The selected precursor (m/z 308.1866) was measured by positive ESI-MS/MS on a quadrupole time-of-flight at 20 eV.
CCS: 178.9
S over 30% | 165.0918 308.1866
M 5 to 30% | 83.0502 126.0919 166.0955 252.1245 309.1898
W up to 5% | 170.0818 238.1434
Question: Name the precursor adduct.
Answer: [M+H]+
Question: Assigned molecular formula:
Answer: C17H25NO4
Question: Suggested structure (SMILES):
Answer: Cc1oc(C(C)(C)C)cc1C(=O)N1CCOC2(CCOC2)C1
Question: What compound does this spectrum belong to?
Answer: 9-(5-tert-butyl-2-methylfuran-3-carbonyl)-2,6-dioxa-9-azaspiro[4.5]decane
